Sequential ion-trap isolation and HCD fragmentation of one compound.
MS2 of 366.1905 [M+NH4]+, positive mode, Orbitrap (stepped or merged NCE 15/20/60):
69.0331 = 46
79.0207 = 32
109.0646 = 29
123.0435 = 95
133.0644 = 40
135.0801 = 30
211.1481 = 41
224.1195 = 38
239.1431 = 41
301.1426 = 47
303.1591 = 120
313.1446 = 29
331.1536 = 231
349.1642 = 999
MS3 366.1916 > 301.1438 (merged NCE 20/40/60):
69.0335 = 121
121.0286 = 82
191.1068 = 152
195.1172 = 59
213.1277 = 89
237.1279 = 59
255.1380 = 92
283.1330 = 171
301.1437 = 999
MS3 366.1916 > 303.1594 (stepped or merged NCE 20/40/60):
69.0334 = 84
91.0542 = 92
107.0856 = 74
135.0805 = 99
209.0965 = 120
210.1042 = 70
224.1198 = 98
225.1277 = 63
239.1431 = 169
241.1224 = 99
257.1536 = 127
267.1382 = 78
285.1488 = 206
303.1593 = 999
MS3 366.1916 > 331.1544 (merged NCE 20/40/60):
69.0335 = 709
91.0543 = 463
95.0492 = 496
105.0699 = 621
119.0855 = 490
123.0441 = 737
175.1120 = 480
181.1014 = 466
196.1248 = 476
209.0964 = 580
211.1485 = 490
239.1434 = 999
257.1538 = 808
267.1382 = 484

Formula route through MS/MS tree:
C19H28NO6+ -(CH7NO2)-> C18H21O4+
C19H28NO6+ -(CH5NO2)-> C18H23O4+
C19H28NO6+ -(H5NO)-> C19H23O5+
formula: C19H24O6
np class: Terpenoids; Triterpenoids; Quassinoids
name: Eurycomalactone
smiles: CC1=CC(=O)C(O)C2(C)C1CC(=O)C1(C)C3C(=O)OC(C3C)C(O)C12
reported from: Eurycoma longifolia
